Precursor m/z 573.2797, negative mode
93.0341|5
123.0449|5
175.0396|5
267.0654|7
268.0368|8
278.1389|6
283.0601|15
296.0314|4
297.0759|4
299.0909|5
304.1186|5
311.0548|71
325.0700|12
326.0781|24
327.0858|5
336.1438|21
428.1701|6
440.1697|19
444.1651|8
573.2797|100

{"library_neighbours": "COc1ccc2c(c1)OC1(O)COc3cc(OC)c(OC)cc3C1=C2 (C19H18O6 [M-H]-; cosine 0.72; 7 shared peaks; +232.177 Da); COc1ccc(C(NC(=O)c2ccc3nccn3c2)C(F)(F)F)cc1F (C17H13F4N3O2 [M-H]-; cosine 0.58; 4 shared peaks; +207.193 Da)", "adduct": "[M-H]-", "candidate_formulas": "C34H42N2O4S (+0.8 ppm), C18H39F5N8O7 (+1.4 ppm), C30H42N2O9 (-3.6 ppm), C23H43F4N6O2PS (+4.8 ppm); 185 CHNOPSFCl formulas within 5 ppm", "formula": "C30H42N2O9", "rdbe": "11", "class": "Benzophenones", "smiles": "C(CN(CCOC)C(=O)Cc1c(CC)c(O)cc(O)c1C(=O)c1ccc(OCCN2CCOCC2)c(OC)c1)OC", "instrument": "Orbitrap ID-X, MSn scans merged into one pseudo-MS2", "collision_energy": "stepped or merged NCE 20/40/45/60"}
